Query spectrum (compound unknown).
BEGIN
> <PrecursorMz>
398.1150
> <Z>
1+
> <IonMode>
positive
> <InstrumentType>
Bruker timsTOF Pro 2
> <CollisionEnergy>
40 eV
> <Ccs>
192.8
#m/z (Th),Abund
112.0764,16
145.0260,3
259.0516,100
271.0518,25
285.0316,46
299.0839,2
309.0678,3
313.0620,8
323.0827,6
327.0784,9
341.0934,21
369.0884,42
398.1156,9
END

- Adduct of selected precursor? [M+H]+
- How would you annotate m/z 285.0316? C12H8F3N2OS+
- Single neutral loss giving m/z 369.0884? CH3N
- What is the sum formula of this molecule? C18H18F3N3O2S
- What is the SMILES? Cc1nc(NC(=O)C2(C)CCC(=O)NC2)sc1Cc1ccc(F)c(F)c1F
